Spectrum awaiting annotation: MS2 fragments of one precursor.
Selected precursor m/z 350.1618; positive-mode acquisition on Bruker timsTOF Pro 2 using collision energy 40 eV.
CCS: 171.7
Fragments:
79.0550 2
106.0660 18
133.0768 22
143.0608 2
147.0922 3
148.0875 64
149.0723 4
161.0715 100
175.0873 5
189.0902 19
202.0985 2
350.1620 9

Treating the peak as [M+H]+ leaves a neutral of 350.1618 - 1.0073 = 349.1545 Da.
Accurate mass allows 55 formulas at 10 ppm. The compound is C19H19N5O2 (+1.9 ppm, 13 rings plus double bonds).
Given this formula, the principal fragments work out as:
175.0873 C10H11N2O+, loss of C9H9N3O
161.0715 C9H9N2O+, loss of C10H11N3O
148.0875 C8H10N3+, loss of C11H10N2O2
133.0768 C8H9N2+, loss of C11H11N3O2
106.0660 C7H8N+, loss of C12H12N4O2
Fragment-to-structure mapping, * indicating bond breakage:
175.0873 *CCc1c(C)[nH]c(=O)c(C#N)c1C
161.0715 *Cc1c(C)[nH]c(=O)c(C#N)c1C
106.0660 *c1ccc(C)c(C)n1
This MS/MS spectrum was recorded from Cc1ccc(-c2noc(CCc3c(C)[nH]c(=O)c(C#N)c3C)n2)nc1C, which has the formula C19H19N5O2.
